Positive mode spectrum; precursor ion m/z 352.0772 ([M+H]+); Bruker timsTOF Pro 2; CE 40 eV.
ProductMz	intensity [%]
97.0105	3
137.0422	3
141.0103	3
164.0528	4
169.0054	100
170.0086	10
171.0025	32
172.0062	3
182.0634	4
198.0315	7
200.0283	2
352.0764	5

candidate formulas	C12H15F2N3O5S (-0.4 ppm), C17H18ClNO3S (+0.9 ppm), C14H13F4NO5 (-8.7 ppm); 112 CHNOPSFCl formulas within 10 ppm
formula	C17H18ClNO3S
fragments	198.0315 C9H9ClNO2+; 182.0634 C9H12NOS+; 169.0054 C8H6ClO2+; 164.0528 C9H10NS+; 97.0105 C5H5S+
smiles	O=C(O)c1ccc(Cl)c(CN2CC(CO)C(c3ccsc3)C2)c1
